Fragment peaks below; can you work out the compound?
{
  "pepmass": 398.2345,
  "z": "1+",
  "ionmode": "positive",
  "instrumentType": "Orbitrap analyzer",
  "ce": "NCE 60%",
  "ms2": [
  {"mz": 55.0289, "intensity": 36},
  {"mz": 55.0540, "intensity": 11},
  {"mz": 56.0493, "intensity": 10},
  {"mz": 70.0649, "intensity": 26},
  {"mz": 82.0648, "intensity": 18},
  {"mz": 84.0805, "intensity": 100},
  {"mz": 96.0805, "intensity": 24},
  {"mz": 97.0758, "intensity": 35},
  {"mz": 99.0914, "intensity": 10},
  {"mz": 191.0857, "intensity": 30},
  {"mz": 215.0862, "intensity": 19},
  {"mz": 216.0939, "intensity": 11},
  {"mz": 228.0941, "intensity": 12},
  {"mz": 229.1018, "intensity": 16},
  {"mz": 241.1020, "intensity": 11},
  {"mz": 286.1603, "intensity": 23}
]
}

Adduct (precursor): [M+H]+. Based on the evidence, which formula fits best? C25H27N5. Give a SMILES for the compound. C1=Cc2ccccc2C(=C2CCN(CCCCc3nn[nH]n3)CC2)c2ccccc21. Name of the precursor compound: AT-56.
